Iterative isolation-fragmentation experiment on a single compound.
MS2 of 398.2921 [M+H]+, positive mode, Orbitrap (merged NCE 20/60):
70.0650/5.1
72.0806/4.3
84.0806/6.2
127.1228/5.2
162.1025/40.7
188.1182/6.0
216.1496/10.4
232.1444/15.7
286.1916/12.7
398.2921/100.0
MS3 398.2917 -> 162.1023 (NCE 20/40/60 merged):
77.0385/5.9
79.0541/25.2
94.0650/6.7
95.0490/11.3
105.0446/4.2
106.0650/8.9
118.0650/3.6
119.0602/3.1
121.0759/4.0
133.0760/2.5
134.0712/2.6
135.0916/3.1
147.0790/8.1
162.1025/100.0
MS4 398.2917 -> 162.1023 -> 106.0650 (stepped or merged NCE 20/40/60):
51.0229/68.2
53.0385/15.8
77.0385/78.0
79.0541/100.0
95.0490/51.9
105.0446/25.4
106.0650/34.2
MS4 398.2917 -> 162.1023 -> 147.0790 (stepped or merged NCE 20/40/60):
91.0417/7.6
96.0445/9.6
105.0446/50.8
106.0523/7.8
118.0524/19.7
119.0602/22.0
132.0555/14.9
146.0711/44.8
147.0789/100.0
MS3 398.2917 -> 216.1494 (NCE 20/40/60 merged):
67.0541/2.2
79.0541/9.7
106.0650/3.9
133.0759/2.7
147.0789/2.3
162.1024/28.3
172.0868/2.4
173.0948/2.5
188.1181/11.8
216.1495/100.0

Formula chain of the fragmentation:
C23H36N5O+ -(C14H24N2O)-> C9H12N3+ -(C2H4N2)-> C7H8N+
C23H36N5O+ -(C14H24N2O)-> C9H12N3+ -(CH3)-> C8H9N3+
C23H36N5O+ -(C10H18N2O)-> C13H18N3+
1. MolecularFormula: C23H35N5O
2. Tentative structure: CCN1CCN(CC#CCOC2CCN(c3ncnc4c3CCCC4)CC2)CC1
